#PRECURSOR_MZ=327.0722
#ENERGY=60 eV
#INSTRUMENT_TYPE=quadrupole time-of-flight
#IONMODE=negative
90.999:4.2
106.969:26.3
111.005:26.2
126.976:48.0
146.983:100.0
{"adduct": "[M-H]-", "formula": "C15H15ClF2N2O2", "name": "4-chloro-N-[2-(3,5-dimethyl-1,2-oxazol-4-yl)propan-2-yl]-2,3-difluorobenzamide", "smiles": "Cc1noc(C)c1C(C)(C)NC(=O)c1ccc(Cl)c(F)c1F"}
